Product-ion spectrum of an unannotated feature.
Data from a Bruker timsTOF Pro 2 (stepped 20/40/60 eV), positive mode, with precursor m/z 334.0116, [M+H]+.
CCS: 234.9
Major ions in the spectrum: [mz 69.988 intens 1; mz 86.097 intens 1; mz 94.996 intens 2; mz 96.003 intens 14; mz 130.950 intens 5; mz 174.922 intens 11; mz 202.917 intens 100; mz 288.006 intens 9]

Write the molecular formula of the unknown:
C12H16BrNO3S
Structure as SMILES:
c1(Br)sc(C)cc1C(=O)NC(C(=O)O)C(C)CC
Name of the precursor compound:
(2S,3S)-2-[(2-bromo-5-methylthiophen-3-yl)formamido]-3-methylpentanoic acid
